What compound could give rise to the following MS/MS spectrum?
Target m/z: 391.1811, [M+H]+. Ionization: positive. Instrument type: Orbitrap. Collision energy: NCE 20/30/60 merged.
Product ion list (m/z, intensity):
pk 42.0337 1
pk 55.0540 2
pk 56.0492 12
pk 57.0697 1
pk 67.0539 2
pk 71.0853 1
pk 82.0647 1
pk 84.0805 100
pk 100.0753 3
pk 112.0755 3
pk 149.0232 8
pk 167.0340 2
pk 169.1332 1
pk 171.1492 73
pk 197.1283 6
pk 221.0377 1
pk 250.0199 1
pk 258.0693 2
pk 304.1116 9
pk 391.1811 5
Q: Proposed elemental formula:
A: C19H26N4O3S
Q: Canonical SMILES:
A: COc1cc2nc(C)sc2cc1NC(=O)N1CCCC1CN1CCOCC1
